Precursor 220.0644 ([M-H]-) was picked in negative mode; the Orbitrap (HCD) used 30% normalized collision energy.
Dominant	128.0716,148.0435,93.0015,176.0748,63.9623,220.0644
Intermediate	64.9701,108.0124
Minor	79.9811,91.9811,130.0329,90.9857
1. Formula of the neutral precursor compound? C8H15NO4S
2. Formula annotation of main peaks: 176.0748 C7H14NO2S-, 148.0435 C5H10NO2S-, 128.0716 C6H10NO2-, 93.0015 C2H5O2S-, 63.9623 O2S-
3. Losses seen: CO2 (carbon dioxide) to 176.0748
4. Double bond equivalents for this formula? 2
5. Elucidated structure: CCS(=O)(=O)N1CCC(C(=O)O)CC1
